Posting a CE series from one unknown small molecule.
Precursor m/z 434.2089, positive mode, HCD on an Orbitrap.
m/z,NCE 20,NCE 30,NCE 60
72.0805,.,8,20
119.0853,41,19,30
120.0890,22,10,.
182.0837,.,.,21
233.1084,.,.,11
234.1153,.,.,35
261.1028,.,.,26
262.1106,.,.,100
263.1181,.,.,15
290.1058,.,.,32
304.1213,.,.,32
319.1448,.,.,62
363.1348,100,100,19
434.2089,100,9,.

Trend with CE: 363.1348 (C21H19N2O4+) dominant early, 262.1106 (C17H14N2O+) dominant late.
{"adduct": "[M+H]+", "fragments": "363.1348 C21H19N2O4+, 319.1448 C20H19N2O2+, 304.1213 C19H16N2O2+, 290.1058 C18H14N2O2+, 263.1181 C17H15N2O+, 262.1106 C17H14N2O+, 261.1028 C17H13N2O+, 234.1153 C16H14N2+", "formula": "C25H27N3O4", "name": "Belotecan", "smiles": "C(C)(C)NCCc1c2c(nc3ccccc13)-c1cc3c(c(=O)n1C2)COC(=O)C3(O)CC"}
